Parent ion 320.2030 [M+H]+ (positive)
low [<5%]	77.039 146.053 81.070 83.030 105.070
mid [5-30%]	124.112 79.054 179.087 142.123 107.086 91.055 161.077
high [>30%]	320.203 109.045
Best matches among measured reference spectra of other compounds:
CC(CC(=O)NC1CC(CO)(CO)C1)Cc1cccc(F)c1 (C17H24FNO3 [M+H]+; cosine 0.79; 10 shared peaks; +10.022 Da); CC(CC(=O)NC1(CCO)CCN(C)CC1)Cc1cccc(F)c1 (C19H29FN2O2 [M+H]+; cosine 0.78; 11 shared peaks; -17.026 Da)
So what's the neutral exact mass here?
319.1948
Suggest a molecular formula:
C19H26FNO2
Annotated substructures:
amide; alcohol; benzene ring; piperidine; aryl fluoride
Molecule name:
4-(3-fluorophenyl)-1-[6-(hydroxymethyl)-2-azabicyclo[2.2.2]octan-2-yl]-3-methylbutan-1-one
Molecular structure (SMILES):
CC(CC(=O)N1CC2CCC1C(CO)C2)Cc1cccc(F)c1
Which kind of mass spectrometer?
Bruker timsTOF Pro 2
CE:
20/40/60 eV combined
Collision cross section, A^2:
174.1
